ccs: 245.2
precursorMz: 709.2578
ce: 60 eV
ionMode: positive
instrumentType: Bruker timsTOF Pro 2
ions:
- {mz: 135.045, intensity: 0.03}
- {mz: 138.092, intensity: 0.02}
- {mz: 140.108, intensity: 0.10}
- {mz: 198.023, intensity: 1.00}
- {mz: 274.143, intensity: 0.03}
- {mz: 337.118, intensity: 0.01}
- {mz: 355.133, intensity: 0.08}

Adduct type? [2M+H]+. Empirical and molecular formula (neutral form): C16H22N2O5S. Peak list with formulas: 198.023 C8H8NO3S+; 140.108 C8H14NO+. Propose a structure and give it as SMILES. c1ccc(C(=O)N2CCCCC2CCC(=O)O)cc1CS(N)(=O)=O.
